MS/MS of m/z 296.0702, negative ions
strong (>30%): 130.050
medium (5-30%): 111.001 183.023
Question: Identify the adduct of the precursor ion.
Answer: [M-H]-
Question: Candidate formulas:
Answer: C7H15F4N3O3S (+1.5 ppm), C14H16ClNO4 (+2.3 ppm), C11H18F2NO2PS (+3.6 ppm), C11H13FN5O2P (-5.4 ppm), C5H15ClF3N7S (+8.2 ppm); 47 CHNOPSFCl formulas within 10 ppm
Question: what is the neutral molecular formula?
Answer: C14H16ClNO4
Question: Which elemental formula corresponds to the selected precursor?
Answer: C14H15ClNO4-
Question: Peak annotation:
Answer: 130.050 C5H8NO3-, 111.001 C6H4Cl-
Question: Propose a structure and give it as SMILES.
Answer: O=C(O)C1COCCN1C(=O)CCc1ccc(Cl)cc1
Question: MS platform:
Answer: Bruker timsTOF Pro 2
Question: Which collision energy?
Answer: 60 eV
Question: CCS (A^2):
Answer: 169.7
